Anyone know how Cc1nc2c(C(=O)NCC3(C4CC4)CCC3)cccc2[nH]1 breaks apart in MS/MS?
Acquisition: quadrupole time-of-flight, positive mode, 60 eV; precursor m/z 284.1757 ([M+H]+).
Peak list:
abundant (over 30%):
104.0502 [C7H6N+]	131.0611 [C8H7N2+]
less abundant (5 to 30%):
90.0347 [C6H4N+]	159.0557 [C9H7N2O+]	159.0671
low abundance (up to 5%):
77.0396 [C6H5+]	116.0380 [C7H4N2+]
